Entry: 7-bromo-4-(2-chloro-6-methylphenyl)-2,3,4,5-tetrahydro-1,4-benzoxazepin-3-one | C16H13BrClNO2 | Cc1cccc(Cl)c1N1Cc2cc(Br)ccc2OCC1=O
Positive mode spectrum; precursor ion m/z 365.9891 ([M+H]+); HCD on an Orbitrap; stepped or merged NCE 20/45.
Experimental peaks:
m_z: [365.989, 286.063, 198.975, 184.959, 181.028, 154.041, 153.033, 152.026, 147.067, 146.059, 140.026, 125.015, 117.057, 78.046]
height: [100, 8, 3, 89, 3, 36, 5, 71, 19, 4, 9, 3, 100, 3]
ion: ["C16H14BrClNO2+", "C16H13ClNO2+", "C8H8BrO+", "C7H6BrO+", null, "C8H9ClN+", null, "C8H7ClN+", "C9H9NO+", "C9H8NO+", "C7H7ClN+", "C7H6Cl+", "C8H7N+", "C6H6+"]
